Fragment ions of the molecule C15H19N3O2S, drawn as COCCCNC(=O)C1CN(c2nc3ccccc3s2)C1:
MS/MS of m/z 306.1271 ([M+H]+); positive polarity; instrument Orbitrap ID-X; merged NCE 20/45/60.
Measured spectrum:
TALL (30-100%) | 55.018 [C3H3O+] 112.076 [C6H10NO+] 163.032 [C8H7N2S+] 306.127 [C15H20N3O2S+]
MEDIUM (5-30%) | 58.065 [C3H8N+] 84.044 [C4H6NO+] 136.021 [C7H6NS+]
SHORT (0-5%) | 44.049 [C2H6N+]
